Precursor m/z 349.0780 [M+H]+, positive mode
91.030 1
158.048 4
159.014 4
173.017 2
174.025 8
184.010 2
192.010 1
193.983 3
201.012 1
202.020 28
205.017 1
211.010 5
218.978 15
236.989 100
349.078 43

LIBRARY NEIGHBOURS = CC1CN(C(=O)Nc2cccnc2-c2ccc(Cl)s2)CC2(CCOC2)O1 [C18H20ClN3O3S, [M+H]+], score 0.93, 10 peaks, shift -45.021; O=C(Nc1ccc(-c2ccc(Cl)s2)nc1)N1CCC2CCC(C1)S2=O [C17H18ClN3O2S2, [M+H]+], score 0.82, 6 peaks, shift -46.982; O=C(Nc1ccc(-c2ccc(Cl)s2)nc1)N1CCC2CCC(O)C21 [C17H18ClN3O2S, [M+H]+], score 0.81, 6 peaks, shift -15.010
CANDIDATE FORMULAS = C17H17ClN2O2S (+2.3 ppm), C23H12N2S (-4.0 ppm), C12H17ClF4N2OS (+6.0 ppm), C11H16N4O7S (-9.3 ppm); 115 CHNOPSFCl formulas within 10 ppm
FORMULA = C17H17ClN2O2S
FRAGMENTS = 236.989 C10H6ClN2OS+, 218.978 C10H4ClN2S+, 202.020 C10H6N2OS+
GROUPS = amide; pyridine; thiophene; aryl chloride
SMILES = O=C(Nc1cccnc1-c1ccc(Cl)s1)C1CCOC1C1CC1
NAME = rac-(2R,3S)-N-[2-(5-chlorothiophen-2-yl)pyridin-3-yl]-2-cyclopropyloxolane-3-carboxamide
INSTRUMENT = Bruker timsTOF Pro 2
COLLISION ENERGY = 20/40/60 eV combined
CCS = 178.6
